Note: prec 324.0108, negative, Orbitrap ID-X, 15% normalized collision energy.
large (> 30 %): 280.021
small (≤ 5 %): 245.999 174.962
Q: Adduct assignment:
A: [M-H]-
Q: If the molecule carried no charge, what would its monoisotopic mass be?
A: 325.0187
Q: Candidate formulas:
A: C12H6ClF2N5O2 (+0.8 ppm), C7H11F4N3O3S2 (+0.9 ppm), C11H13ClFNO5S (-1.9 ppm), C10H10F3N3O2S2 (+4.4 ppm), C14H5FN5O2P (+4.9 ppm); 44 CHNOPSFCl formulas within 5 ppm
Q: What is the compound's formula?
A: C11H13ClFNO5S
Q: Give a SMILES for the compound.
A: c1(OC)c(C(=O)O)cc(Cl)cc1S(=O)(=O)NCCCF
